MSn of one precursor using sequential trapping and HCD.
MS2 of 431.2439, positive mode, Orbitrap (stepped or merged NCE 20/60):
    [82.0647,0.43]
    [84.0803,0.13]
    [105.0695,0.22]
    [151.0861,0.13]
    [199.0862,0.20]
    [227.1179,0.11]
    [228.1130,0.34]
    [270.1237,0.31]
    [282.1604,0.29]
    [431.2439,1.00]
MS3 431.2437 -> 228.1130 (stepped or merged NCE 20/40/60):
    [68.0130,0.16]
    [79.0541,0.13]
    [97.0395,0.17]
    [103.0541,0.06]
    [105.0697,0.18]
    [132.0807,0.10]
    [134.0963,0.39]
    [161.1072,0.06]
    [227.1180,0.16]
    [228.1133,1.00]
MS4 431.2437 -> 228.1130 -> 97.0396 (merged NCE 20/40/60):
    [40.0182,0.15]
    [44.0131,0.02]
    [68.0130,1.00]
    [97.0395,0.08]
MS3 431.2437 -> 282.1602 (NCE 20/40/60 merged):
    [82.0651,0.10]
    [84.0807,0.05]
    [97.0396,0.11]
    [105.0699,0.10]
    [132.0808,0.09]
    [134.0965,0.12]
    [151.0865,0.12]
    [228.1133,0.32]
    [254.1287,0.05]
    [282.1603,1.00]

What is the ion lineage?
C26H31N4O2+ -(C13H17NO)-> C13H14N3O+ -(C9H9N)-> C4H5N2O+
C26H31N4O2+ -(C9H11NO)-> C17H20N3O+
Which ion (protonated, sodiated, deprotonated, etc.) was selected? [M+H]+. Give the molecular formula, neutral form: C26H30N4O2. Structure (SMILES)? Cc1cc(C)cc(Oc2cc(N3CCC(C(=O)NCCc4ccccc4)CC3)ncn2)c1. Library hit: 1-[6-(3,5-dimethylphenoxy)pyrimidin-4-yl]-N-(2-phenylethyl)piperidine-4-carboxamide.
